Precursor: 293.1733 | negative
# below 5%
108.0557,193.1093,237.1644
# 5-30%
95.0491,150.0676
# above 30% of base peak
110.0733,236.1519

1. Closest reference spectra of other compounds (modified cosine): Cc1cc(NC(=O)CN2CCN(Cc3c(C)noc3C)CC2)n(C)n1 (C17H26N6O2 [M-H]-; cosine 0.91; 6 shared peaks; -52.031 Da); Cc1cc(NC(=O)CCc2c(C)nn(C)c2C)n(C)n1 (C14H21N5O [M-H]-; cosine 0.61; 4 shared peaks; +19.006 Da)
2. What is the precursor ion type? [M-H]-
3. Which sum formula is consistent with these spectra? C13H22N6O2
4. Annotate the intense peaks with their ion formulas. 236.1519 C11H18N5O-; 193.1093 C9H13N4O-; 150.0676 C7H8N3O-; 110.0733 C5H8N3-; 95.0491 C6H7O-
5. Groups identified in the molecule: amide; tertiary amine; urea; pyrrolidine; pyrazole
6. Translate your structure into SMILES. CNC(=O)NC1CCN(CC(=O)Nc2cc(C)nn2C)C1
7. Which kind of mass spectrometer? Bruker timsTOF Pro 2
8. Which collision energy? 40 eV
9. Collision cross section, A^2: 170.6
